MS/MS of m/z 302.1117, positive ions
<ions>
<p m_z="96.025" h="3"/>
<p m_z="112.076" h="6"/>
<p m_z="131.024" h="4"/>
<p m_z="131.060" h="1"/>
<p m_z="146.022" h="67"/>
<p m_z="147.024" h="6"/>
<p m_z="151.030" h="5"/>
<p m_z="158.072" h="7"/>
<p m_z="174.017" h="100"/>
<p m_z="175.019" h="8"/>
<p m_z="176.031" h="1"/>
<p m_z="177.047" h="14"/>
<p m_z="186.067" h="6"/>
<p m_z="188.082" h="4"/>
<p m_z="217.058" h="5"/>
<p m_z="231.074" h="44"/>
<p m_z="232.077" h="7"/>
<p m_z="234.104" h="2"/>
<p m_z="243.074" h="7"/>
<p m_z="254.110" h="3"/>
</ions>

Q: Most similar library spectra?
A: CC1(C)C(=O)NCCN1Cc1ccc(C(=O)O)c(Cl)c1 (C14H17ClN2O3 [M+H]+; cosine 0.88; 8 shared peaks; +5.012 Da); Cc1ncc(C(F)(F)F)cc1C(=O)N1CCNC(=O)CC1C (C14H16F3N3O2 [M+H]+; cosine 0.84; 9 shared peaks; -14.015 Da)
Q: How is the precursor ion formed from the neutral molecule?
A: [M+H]+
Q: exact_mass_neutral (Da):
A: 301.1038
Q: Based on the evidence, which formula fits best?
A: C13H14F3N3O2
Q: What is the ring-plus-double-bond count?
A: 7
Q: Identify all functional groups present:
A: amide; lactam; pyridine; piperazine; trifluoromethyl
Q: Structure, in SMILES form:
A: FC(F)(F)c1ncccc1C(=O)N1CCN(C)C(=O)C1C
Q: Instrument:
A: Bruker timsTOF Pro 2
Q: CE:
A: 40 eV
Q: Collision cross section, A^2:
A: 160.9
